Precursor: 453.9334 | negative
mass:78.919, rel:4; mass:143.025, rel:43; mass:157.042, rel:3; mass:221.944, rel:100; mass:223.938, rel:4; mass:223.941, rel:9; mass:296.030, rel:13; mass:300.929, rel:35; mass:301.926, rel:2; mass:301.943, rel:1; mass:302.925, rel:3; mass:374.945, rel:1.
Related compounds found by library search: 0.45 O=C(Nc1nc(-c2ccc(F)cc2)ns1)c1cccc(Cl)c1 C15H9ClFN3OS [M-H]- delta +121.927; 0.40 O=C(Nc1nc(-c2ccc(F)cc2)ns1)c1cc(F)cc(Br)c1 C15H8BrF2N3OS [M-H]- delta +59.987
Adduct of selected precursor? [M-H]-
Q: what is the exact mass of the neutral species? 454.9409
Which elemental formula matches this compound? C16H11BrFN3O3S2
What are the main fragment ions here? 296.030 C15H7FN3OS-, 78.919 Br-
Do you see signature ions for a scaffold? 78.919 = bromide
Substructures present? amide, sulfone, benzene ring, aryl fluoride, aryl bromide
Structure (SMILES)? c1(S(C)(=O)=O)ccc(C(=O)Nc2nc(-c3ccc(F)cc3)ns2)cc1Br
Structure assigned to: 3-bromo-N-[3-(4-fluorophenyl)-1,2,4-thiadiazol-5-yl]-4-methanesulfonylbenzamide
MS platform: Bruker timsTOF Pro 2
Collision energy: 60 eV
Collision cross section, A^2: 195.7
